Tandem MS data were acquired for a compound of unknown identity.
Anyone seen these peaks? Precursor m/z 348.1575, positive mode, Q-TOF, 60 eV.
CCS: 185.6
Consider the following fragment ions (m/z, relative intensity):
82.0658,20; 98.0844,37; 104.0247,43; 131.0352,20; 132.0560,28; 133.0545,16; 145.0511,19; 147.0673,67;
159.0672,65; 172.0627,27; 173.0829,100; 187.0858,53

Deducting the [M+H]+ adduct from the precursor gives 348.1575 - 1.0073 = 347.1502 Da.
59 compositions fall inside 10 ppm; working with C18H17N7O (+2.2 ppm; RDBE 14).
Assign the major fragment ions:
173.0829 C9H9N4+, loss of C9H9N3O
172.0627 C8H6N5+, loss of C10H12N2O
159.0672 C8H7N4+, loss of C10H11N3O
147.0673 C7H7N4+, loss of C11H11N3O
132.0560 C7H6N3+, loss of C11H12N4O
131.0352 C6H3N4+, loss of C12H15N3O
104.0247 C5H2N3+, loss of C13H16N4O
98.0844 C5H10N2+, loss of C13H8N5O
82.0658 C5H8N+, loss of C13H10N6O
Give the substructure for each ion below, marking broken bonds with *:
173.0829 *CCN(CC*)c1nccnc1C#N
104.0247 *c1nccnc1C#N
98.0844 *CN1CCN(*)CC1
Output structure N#Cc1nccnc1N1CCN(Cc2nc3ccccc3c(=O)[nH]2)CC1, formula C18H17N7O.
